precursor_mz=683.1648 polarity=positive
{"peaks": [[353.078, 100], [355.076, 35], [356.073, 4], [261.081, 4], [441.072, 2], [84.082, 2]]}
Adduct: [2M+Na]+
Formula: C16H15ClN4O2
Smiles: c1cc(Cl)cc2cc(C(=O)N3CCCCC3c3ncon3)[nH]c12
Instrument: Bruker timsTOF Pro 2
Collision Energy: 40 eV
Ccs: 250.9
